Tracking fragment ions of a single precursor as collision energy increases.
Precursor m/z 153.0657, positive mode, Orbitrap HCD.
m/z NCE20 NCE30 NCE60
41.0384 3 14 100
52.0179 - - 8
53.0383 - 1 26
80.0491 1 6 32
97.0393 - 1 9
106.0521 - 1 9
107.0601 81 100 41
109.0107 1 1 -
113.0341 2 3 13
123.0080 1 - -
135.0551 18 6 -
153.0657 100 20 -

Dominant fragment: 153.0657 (C7H9N2O2+) at low energy, 41.0384 (C3H5+) at high energy.
ADDUCT	[M+H]+
FRAGMENTS	135.0551 C7H7N2O+, 113.0341 C4H5N2O2+, 107.0601 C6H7N2+, 41.0384 C3H5+
FORMULA	C7H8N2O2
SMILES	C=CCn1ccnc1C(=O)O
